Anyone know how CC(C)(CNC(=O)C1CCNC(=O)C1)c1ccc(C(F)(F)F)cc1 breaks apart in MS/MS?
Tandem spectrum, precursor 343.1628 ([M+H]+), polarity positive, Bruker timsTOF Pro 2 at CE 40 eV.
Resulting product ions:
high [>30%]:
126.0553 [C6H8NO2+]
mid [5-30%]:
98.0605 [C5H8NO+] 131.0860 [C10H11+] 155.0820 [C7H11N2O2+] 159.0419 186.0918 [C12H12NO+] 283.1444 [C17H19N2O2+]
low [<5%]:
70.0657 [C4H8N+] 125.0715 [C6H9N2O+] 159.0807 [C11H11O+] 173.0580 [C9H8F3+] 198.1279 [C14H16N+]
CCS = 171.1
